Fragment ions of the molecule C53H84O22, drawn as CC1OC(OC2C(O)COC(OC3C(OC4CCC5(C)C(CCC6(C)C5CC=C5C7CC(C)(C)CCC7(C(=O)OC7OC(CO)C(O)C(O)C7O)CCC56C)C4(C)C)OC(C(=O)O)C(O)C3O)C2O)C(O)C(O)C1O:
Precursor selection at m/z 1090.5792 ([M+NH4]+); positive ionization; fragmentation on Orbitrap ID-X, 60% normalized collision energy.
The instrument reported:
# Dominant [>30%]
203.180, 201.164, 189.164, 149.131, 135.117, 133.101, 121.101, 119.085, 109.101, 107.085, 105.070, 95.085, 93.070, 91.054, 85.028 [C4H5O2+], 81.070 [C6H9+]
